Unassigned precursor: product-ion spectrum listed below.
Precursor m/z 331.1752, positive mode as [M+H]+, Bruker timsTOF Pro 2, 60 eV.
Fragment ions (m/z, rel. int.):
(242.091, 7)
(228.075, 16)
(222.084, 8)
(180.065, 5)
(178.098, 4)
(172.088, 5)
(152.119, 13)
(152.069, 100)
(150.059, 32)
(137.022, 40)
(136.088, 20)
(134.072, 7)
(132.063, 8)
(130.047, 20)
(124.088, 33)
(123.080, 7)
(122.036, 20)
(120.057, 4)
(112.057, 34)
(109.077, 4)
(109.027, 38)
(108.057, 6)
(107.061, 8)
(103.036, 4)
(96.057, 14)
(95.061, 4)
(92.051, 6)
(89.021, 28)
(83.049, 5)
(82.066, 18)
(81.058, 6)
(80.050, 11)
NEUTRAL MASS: 330.1667
PRECURSOR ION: C15H22F3N4O+
FRAGMENTS: 242.091 C11H11F3N3+; 228.075 C10H9F3N3+; 152.069 C6H9F3N+; 137.022 C5H4F3O+; 132.063 C6H8F2N+; 109.027 C4H4F3+; 89.021 C4H3F2+; 82.066 C5H8N+
FORMULA: C15H21F3N4O
RDBE: 6
GROUPS: amide, tertiary amine, pyrrolidine, pyrazole, trifluoromethyl
SMILES: FC(F)(F)C1CN(C)CC1C(=O)Nc1cc(C2CC2)n(CC)n1
